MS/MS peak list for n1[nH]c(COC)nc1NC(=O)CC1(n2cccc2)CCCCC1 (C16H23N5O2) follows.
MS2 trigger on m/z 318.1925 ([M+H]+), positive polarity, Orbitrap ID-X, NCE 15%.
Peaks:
30-100%: [129.077 [C4H9N4O+]]
5-30%: [97.051 [C3H5N4+] / 115.061 [C3H7N4O+] / 190.123 [C12H16NO+] / 300.182 [C16H22N5O+]]
0-5%: [148.112 [C10H14N+] / 318.193 [C16H24N5O2+]]
